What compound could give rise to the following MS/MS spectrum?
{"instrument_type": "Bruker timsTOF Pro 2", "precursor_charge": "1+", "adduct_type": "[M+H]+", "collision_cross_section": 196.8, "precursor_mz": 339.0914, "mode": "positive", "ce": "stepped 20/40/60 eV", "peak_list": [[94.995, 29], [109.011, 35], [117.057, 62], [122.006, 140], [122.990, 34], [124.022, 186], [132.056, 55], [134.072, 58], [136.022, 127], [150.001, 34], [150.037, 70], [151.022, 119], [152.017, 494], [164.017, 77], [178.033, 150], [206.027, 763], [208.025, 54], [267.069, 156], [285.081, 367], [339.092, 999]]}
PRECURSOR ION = C17H15N4O2S+
FORMULA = C17H14N4O2S
SMILES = O=C1CCSc2ccc(C(=O)Nc3ccc4[nH]ncc4c3)cc2N1
